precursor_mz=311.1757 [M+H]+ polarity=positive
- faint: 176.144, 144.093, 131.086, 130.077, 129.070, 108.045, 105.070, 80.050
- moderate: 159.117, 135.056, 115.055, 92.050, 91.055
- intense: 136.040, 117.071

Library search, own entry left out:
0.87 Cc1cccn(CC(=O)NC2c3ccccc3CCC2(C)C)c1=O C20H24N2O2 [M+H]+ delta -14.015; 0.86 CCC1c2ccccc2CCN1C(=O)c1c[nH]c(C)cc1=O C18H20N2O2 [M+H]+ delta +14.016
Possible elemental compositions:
C19H22N2O2 (+1.0 ppm), C14H23ClN6 (+3.7 ppm), C14H22F4N2O (+5.1 ppm), C12H27N2O5P (+8.6 ppm), C16H26N2O2S (-9.9 ppm); 26 CHNOPSFCl formulas within 10 ppm
What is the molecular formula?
C19H22N2O2
Do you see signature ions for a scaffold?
91.055 = benzyl/tropylium
Name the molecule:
2-methyl-5-(1-propyl-1,2,3,4-tetrahydroisoquinoline-2-carbonyl)-1,4-dihydropyridin-4-one
What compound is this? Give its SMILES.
CCCC1c2ccccc2CCN1C(=O)c1c[nH]c(C)cc1=O
Instrument:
Bruker timsTOF Pro 2
Collision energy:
40 eV
Collision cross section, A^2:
176.8
